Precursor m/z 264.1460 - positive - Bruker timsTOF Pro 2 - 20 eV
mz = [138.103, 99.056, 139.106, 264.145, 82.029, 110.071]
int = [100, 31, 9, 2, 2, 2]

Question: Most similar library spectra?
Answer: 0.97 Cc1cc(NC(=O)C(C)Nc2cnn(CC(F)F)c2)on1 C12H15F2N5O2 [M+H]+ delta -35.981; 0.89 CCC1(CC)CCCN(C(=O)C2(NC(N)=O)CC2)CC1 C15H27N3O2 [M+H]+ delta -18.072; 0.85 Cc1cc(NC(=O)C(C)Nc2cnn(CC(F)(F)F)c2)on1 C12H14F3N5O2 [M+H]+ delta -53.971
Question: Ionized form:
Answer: [M+H]+
Question: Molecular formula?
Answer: C12H17N5O2
Question: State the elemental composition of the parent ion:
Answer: C12H18N5O2+
Question: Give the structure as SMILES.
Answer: CCn1cc(NC(C)C(=O)Nc2cc(C)no2)cn1
Question: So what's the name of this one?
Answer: 2-[(1-ethyl-1H-pyrazol-4-yl)amino]-N-(3-methyl-1,2-oxazol-5-yl)propanamide
